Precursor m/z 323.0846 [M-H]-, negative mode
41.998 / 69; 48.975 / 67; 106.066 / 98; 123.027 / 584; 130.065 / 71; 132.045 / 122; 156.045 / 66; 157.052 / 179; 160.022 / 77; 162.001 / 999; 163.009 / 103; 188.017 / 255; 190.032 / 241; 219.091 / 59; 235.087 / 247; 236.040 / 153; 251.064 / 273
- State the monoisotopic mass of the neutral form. 324.0932
- Formula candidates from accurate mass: C12H19Cl2FN4O (-0.4 ppm), C7H16ClF3N6O3 (-1.8 ppm), C18H13FN2O3 (+2.6 ppm), C8H14F2N8O2S (-3.0 ppm), C18H16N2O2S (-4.2 ppm); 35 CHNOPSFCl formulas within 5 ppm
- So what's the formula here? C18H16N2O2S
- Assign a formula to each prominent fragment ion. 251.064 C15H11N2S-; 235.087 C15H11N2O-; 188.017 C10H6NOS-; 162.001 C8H4NOS-; 123.027 C7H7S-
- Index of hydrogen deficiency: 12
- Any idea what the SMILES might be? Cc1ccc(N2C(=O)CCSC23C(=O)Nc2ccccc23)cc1
- Name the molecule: 2,4'-dioxo-3'-(4-methylphenyl)-spiro[indoline-3,2'-[1,3]-thiazinane]
- Instrument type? Orbitrap ID-X
- Collision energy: NCE 60%
